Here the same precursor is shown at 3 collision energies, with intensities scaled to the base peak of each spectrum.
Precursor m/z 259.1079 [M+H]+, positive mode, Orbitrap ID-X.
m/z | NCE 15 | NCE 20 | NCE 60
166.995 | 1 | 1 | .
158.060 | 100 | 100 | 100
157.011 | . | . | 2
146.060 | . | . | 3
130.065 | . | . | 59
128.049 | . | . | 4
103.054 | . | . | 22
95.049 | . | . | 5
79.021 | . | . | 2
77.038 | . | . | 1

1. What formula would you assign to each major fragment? 158.060 C10H8NO+, 130.065 C9H8N+
2. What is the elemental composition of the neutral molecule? C14H14N2O3
3. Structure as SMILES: Cn1cc(C(=O)NC2(C(=O)O)CC2)c2ccccc21
